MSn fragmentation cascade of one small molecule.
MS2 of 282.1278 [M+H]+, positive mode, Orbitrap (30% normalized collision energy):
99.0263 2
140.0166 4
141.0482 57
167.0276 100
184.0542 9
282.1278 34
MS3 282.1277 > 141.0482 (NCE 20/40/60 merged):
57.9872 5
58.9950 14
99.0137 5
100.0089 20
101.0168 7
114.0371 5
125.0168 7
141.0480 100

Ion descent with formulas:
C13H20N3O2S+ -(C7H11NO2)-> C6H9N2S+
{"formula": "C13H19N3O2S", "smiles": "CC(NC(=O)c1cnc(NC2CC2)s1)C1CCOC1"}
